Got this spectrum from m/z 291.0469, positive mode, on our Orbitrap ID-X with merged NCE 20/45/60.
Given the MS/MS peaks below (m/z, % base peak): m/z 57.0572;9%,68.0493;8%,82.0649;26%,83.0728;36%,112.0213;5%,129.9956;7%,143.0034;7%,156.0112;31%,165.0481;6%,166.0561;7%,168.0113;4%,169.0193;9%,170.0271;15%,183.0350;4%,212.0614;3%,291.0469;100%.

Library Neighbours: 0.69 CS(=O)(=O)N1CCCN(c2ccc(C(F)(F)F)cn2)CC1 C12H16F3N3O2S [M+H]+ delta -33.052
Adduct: [M+H]+
Neutral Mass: 290.0395
Candidate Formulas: C10H14N2O4S2 (+0.4 ppm), C13H11ClN4S (+1.1 ppm), C18H10O2S (-1.8 ppm); 28 CHNOPSFCl formulas within 5 ppm
Formula: C10H14N2O4S2
Fragments: 156.0112 C6H6NO2S+, 83.0728 C5H9N+, 82.0649 C5H8N+
Smiles: c1(C(=O)O)cnc(C2CCN(S(C)(=O)=O)CC2)s1
